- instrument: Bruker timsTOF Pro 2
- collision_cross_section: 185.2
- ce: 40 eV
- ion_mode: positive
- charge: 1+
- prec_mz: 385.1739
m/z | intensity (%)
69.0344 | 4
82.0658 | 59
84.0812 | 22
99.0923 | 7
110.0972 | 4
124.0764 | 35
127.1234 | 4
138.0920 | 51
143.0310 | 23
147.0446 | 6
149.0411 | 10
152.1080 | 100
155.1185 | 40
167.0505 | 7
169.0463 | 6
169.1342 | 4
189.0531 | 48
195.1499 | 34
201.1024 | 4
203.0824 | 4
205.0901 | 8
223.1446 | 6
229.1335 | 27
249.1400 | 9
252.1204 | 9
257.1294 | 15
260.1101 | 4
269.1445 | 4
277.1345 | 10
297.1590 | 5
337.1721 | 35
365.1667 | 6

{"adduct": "[M+H]+", "formula": "C19H23F3N2O3", "groups": "amide, benzene ring, piperidine, trifluoromethyl", "smiles": "CC(Oc1ccccc1C(F)(F)F)C(=O)N1CCC(NC(=O)C2CC2)CC1", "name": "N-(1-{2-[2-(trifluoromethyl)phenoxy]propanoyl}piperidin-4-yl)cyclopropanecarboxamide"}
